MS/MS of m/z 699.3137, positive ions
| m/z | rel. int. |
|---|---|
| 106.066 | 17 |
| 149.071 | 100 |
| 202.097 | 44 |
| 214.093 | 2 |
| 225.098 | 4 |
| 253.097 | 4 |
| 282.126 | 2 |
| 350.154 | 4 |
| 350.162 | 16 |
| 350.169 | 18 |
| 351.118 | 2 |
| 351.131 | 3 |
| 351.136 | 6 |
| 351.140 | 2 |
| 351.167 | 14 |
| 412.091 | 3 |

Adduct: [2M+H]+
Formula: C19H19N5O2
Fragments: 350.162 C19H20N5O2+; 202.097 C11H12N3O+; 149.071 C8H9N2O+; 106.066 C7H8N+
Smiles: c1cccc(C(C(=O)NCc2ccc(NC(N)=O)cc2)n2cccn2)c1
Instrument: Bruker timsTOF Pro 2
Collision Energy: 40 eV
Ccs: 255.0
